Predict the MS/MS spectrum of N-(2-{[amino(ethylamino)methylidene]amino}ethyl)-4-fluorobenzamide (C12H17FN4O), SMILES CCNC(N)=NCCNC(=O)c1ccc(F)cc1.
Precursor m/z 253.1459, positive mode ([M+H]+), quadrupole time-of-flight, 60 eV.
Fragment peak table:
MAJOR (30-100%): m/z 95.0303; 95.0333; 123.0228
Ion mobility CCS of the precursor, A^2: 160.8
